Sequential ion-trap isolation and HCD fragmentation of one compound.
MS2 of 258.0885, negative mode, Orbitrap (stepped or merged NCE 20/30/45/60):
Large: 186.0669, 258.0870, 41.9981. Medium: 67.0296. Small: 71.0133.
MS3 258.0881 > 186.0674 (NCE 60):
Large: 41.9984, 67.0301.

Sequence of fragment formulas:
C13H12N3O3- -(C3H4O2)-> C10H8N3O-
Q: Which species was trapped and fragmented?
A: [M-H]-
Q: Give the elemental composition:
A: C13H13N3O3
Q: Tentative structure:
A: c1(-n2ccnc2)cccc(C(=O)NCCC(=O)O)c1
